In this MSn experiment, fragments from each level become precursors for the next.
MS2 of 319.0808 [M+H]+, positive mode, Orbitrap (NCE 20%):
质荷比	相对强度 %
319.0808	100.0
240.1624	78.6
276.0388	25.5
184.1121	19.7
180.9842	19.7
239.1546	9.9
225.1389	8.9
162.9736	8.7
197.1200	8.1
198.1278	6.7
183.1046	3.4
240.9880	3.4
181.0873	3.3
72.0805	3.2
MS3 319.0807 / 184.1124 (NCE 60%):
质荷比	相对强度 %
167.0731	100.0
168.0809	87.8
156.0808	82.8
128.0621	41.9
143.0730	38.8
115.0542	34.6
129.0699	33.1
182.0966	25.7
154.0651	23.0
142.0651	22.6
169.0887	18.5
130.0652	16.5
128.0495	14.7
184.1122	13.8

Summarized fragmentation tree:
C16H20BrN2+, minus C3H6BrN gives C13H14N+
1. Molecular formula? C16H19BrN2
2. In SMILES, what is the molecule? CCN1CCn2c3c(c4cc(Br)ccc42)CCCC31
3. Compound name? Antidepressant agent 1
